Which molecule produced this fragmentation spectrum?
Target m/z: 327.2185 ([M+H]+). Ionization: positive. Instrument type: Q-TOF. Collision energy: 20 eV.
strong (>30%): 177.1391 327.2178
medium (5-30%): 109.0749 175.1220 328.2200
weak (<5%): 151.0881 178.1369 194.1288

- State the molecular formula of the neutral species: C19H26N4O
- Structure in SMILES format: Cc1cccc(N2CCN(C(=O)CC(C)c3cnn(C)c3)CC2)c1
